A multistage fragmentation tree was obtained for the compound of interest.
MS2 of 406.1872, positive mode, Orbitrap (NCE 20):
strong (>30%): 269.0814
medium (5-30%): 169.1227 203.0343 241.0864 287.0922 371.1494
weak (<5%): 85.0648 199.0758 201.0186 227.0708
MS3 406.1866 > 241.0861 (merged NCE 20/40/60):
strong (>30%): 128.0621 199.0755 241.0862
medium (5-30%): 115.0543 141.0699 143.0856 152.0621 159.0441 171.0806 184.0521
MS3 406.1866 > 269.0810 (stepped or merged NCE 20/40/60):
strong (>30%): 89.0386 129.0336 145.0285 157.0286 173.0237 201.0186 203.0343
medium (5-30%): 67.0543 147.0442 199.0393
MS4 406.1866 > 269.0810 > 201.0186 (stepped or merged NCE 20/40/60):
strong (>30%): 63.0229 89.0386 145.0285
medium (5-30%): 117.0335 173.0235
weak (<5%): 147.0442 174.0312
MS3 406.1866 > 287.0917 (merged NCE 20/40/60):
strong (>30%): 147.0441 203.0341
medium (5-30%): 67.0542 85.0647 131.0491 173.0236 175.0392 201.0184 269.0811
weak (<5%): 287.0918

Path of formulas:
C21H28NO7+ -(C6H15NO4)-> C15H13O3+
C21H28NO7+ -(C5H15NO3)-> C16H13O4+ -(C5H8)-> C11H5O4+
C21H28NO7+ -(C5H13NO2)-> C16H15O5+
PRECURSOR_TYPE: [M+NH4]+. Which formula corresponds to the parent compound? C21H24O7. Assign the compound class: Coumarins and derivatives / Furanocoumarins. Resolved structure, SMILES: CC(C)CC(=O)OC(COc1c2occc2cc2ccc(=O)oc12)C(C)(C)O. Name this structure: Heraclenol 2'-O-isovalerate.
